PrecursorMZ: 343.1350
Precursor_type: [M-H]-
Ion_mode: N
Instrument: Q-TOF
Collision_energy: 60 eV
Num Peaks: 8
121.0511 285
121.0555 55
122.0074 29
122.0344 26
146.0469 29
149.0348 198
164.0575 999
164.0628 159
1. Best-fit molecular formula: C16H20N6OS
2. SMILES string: Cn1ncc2c(=O)[nH]c(NCC(c3cccs3)N3CCCC3)nc21
